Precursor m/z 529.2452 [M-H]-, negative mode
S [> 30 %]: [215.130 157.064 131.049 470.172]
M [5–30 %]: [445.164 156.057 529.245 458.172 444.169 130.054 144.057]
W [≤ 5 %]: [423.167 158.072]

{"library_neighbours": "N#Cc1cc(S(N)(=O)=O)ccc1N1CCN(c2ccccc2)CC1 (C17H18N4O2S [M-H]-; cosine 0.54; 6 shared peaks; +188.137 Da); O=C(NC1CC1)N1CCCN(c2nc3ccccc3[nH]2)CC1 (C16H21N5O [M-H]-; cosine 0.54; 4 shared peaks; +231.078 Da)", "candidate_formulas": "C24H39ClN4O7 (+3.3 ppm), C31H30N8O (-3.4 ppm), C20H41ClFN6O5P (-4.5 ppm); 152 CHNOPSFCl formulas within 5 ppm", "formula": "C31H30N8O", "fragments": "470.172 C28H20N7O-, 458.172 C27H20N7O-, 445.164 C26H19N7O-, 444.169 C27H20N6O-, 423.167 C23H19N8O-, 130.054 C8H6N2-", "class": "Organoheterocyclic compounds > Diazinanes > Piperazines", "name": "Lck Inhibitor", "smiles": "Cc1cccc(C)c1-n1c(=O)c2cnc(Nc3ccc(N4CCN(C)CC4)cc3)nc2n2c3ccccc3nc12", "instrument": "Orbitrap ID-X", "collision_energy": "NCE 60"}
